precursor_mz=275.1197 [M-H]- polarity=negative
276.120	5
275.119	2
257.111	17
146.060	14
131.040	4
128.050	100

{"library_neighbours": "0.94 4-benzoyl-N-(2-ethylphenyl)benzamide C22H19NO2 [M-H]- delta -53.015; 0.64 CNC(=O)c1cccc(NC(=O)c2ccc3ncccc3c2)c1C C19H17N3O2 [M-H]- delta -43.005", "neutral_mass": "276.1263", "candidate_formulas": "C15H17FN2O2 (-1.6 ppm), C18H16N2O (+2.6 ppm), C8H17FN8S (-4.0 ppm), C13H22FO3P (-7.5 ppm); 21 CHNOPSFCl formulas within 10 ppm", "formula": "C18H16N2O", "fragments": "257.111 C18H13N2-, 146.060 C9H8NO-, 128.050 C9H6N-", "smiles": "Cc1ccc(C)c(NC(=O)c2ccc3ncccc3c2)c1", "name": "N-(2,5-dimethylphenyl)quinoline-6-carboxamide", "instrument": "Bruker timsTOF Pro 2", "collision_energy": "40 eV", "ccs": "170.6"}
